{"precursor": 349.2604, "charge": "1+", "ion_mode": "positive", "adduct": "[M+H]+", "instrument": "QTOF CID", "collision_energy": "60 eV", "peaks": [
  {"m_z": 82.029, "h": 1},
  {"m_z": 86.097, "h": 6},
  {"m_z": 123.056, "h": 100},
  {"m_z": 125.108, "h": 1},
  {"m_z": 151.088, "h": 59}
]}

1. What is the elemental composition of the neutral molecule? C19H32N4O2
2. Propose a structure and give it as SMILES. CCn1nc(C)c(C(=O)NCC2(N3CCCCC3)CCOCC2)c1C
